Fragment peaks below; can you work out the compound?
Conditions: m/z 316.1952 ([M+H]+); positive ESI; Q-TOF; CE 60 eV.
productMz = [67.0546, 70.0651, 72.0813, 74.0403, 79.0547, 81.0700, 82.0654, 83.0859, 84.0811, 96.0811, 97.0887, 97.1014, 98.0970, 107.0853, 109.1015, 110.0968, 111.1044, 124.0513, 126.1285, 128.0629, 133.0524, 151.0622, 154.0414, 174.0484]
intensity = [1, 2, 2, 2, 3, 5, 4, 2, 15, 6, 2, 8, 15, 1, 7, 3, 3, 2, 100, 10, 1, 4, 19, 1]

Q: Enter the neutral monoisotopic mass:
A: 315.1871
Q: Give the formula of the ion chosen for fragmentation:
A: C14H24F2N5O+
Q: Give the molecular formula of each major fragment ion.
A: 154.0414 C6H5FN3O+, 126.1285 C8H16N+, 84.0811 C5H10N+
Q: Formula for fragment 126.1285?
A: C8H16N+
Q: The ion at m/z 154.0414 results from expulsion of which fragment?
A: C8H19FN2
Q: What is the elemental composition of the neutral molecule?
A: C14H23F2N5O
Q: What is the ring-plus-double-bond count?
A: 5
Q: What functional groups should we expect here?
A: secondary amine, urea, pyrazole
Q: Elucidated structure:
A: Cn1ncc(NC(=O)NC2CCNCC(C)(C)C2)c1C(F)F
